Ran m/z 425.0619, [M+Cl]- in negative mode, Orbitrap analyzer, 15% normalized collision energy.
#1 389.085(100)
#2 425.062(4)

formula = C15H22N2O6S2
fragments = 389.085 C15H21N2O6S2-
neutral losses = ClH (hydrogen chloride) to 389.085
groups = ester, sulfonamide, benzene ring, piperidine
smiles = CCOC(=O)c1cccc(S(=O)(=O)N2CCCC(NS(C)(=O)=O)C2)c1
